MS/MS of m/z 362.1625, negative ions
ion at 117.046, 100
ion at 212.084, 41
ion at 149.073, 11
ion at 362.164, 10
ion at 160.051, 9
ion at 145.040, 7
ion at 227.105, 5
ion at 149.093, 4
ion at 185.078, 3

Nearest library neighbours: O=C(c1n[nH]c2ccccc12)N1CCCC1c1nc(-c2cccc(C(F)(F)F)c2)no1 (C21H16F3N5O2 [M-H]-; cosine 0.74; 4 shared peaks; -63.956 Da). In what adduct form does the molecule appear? [M-H]-. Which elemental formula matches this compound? C20H21N5O2. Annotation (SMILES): O=C(CCc1cccnc1)NC1CCN(C(=O)c2cccc3[nH]ncc23)C1. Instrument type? Bruker timsTOF Pro 2. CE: 40 eV. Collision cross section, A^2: 182.1.
